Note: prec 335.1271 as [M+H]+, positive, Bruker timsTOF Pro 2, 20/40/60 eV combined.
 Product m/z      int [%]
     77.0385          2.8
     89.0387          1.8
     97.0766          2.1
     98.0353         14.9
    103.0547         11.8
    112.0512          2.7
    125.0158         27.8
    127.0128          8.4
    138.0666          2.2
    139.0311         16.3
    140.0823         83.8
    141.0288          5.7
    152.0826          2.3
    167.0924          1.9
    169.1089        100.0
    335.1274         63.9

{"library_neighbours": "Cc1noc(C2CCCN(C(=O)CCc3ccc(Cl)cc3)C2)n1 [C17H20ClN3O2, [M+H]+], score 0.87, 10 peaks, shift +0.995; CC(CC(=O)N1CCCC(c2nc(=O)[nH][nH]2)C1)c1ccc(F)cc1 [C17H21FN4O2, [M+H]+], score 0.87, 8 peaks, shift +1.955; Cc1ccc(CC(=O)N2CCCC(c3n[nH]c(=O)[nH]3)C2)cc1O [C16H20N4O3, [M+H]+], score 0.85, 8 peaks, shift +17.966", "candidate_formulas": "C16H19ClN4O2 (+0.5 ppm), C13H23Cl2F3N2 (+2.3 ppm), C18H19FO5 (-5.5 ppm); 77 CHNOPSFCl formulas within 10 ppm", "formula": "C16H19ClN4O2", "smiles": "O=C(CCc1ccc(Cl)cc1)N1CCCC(c2nc(=O)[nH][nH]2)C1"}
